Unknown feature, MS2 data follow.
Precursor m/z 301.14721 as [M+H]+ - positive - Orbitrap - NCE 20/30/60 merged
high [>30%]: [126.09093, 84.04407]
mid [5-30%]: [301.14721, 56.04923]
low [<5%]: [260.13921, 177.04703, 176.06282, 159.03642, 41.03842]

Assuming [M+H]+, what neutral mass results? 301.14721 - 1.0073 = 300.1399 Da.
Only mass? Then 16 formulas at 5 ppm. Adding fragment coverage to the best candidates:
C13H18F2N4O2 +0.5 ppm, 99%
C14H22FN2O2P -1.2 ppm, 99%
C15H22ClFN2O -1.8 ppm, 96%
Tied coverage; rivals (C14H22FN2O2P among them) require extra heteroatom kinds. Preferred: C13H18F2N4O2, +0.5 ppm, RDBE 6.
So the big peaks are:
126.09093 C7H12NO+, loss of C6H7F2N3O
84.04407 C4H6NO+, loss of C9H13F2N3O
56.04923 C3H6N+, loss of C10H13F2N3O2
Conclusion: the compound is CC(C)N1CC(NC(=O)c2cc(C(F)F)n(C)n2)CC1=O, formula C13H18F2N4O2.
Any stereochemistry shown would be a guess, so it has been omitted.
